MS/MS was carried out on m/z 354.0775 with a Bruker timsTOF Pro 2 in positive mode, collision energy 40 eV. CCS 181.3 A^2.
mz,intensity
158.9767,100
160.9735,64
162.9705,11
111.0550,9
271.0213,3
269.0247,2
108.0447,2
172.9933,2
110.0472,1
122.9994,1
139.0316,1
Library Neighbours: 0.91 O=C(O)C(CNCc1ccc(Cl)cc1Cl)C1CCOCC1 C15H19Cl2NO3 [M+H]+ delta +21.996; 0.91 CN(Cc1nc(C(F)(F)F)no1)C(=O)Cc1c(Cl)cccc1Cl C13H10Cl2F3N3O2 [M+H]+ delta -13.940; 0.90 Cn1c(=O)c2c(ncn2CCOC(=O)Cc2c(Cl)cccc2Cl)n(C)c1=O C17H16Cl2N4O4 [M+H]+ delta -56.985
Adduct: [M+H]+
Formula: C16H17Cl2N3O2
Precursor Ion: C16H18Cl2N3O2+
Fragments: 158.9767 C7H5Cl2+; 111.0550 C5H7N2O+
Smiles: CC(N)CC(=O)Nc1ccc(=O)n(Cc2ccc(Cl)c(Cl)c2)c1
